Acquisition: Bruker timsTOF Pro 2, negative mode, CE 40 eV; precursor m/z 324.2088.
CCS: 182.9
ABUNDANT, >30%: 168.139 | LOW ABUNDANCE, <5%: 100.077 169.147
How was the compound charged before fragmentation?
[M-H]-
Possible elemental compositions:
C20H27N3O (+2.0 ppm), C15H33FNO3P (-6.6 ppm), C17H31N3OS (-8.3 ppm); 16 CHNOPSFCl formulas within 10 ppm
What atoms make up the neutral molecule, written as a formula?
C20H27N3O
Propose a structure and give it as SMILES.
CN(Cc1nc(-c2ccccc2)c[nH]1)C(=O)C(C)(C)C1CCCC1
